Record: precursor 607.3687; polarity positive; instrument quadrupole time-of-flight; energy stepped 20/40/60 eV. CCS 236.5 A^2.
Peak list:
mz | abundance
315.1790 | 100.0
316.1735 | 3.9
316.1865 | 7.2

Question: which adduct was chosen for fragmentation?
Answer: [2M+Na]+
Question: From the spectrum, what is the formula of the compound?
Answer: C15H24N4O2
Question: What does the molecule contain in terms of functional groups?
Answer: amide, alcohol, piperidine
Question: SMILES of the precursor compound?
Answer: O=C(CC1CCCCC1O)N1CCCC(n2ccnn2)C1
Question: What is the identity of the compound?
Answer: 2-[(1S,2R)-2-hydroxycyclohexyl]-1-[3-(1H-1,2,3-triazol-1-yl)piperidin-1-yl]ethan-1-one
